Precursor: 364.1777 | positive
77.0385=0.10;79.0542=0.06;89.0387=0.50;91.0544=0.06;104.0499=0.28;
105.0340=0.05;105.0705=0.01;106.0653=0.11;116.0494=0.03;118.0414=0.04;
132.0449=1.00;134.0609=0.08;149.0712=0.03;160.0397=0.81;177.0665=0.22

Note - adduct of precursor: [M+H]+. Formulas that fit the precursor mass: C20H21N5O2 (+2.5 ppm), C12H25F4N5OS (-3.2 ppm), C12H25N7O4S (+4.3 ppm), C14H29ClF3N3S (-5.1 ppm), C17H25N5O2S (-6.8 ppm); 57 CHNOPSFCl formulas within 10 ppm. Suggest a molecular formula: C20H21N5O2. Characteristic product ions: 105.0340 = benzoyl, 91.0544 = benzyl/tropylium, 77.0385 = phenyl. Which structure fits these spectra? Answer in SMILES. NC(=O)NCc1ccc(C(=O)NCc2ccc(Cn3cccn3)cc2)cc1. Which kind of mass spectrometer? Bruker timsTOF Pro 2. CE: 60 eV. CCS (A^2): 178.8.
